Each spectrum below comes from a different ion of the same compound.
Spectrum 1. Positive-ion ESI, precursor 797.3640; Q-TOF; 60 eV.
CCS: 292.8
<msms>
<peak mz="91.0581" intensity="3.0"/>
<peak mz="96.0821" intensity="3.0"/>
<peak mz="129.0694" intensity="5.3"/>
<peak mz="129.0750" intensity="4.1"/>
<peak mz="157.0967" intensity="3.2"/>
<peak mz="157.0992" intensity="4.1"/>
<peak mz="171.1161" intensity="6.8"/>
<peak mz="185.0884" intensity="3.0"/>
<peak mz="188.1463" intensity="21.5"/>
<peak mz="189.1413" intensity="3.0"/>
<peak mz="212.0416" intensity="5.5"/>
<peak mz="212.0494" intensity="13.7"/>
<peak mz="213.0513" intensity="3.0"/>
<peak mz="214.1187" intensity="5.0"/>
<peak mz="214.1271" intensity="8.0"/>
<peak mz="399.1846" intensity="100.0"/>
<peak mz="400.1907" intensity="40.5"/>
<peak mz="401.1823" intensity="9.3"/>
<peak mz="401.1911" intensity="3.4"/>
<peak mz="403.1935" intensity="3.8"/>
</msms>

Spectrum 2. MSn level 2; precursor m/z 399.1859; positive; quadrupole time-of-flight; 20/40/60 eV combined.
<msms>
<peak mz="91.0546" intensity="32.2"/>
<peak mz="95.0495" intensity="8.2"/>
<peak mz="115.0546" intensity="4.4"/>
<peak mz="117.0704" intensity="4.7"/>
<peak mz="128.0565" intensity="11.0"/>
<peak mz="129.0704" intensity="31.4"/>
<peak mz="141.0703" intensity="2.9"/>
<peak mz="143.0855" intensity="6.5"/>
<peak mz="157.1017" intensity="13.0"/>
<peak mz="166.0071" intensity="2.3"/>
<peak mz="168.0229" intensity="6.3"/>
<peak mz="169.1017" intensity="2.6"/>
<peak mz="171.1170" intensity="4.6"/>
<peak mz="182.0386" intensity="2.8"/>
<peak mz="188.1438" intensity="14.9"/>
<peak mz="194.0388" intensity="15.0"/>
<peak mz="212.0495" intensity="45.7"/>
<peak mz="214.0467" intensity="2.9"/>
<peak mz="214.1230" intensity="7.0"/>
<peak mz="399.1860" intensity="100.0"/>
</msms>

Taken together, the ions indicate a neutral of 398.1784 from 797.3640 as [2M+H]+, 398.1786 from 399.1859 as [M+H]+.
formula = C21H26N4O2S
fragments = from the [M+H]+ precursor, 194.0388 C8H8N3OS+, 188.1438 C13H18N+, 157.1017 C12H13+, 129.0704 C10H9+, 91.0546 C7H7+
name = N-[5-(oxan-4-yl)-1,3,4-thiadiazol-2-yl]-8-phenyl-6-azaspiro[3.4]octane-6-carboxamide
smiles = O=C(Nc1nnc(C2CCOCC2)s1)N1CC(c2ccccc2)C2(CCC2)C1
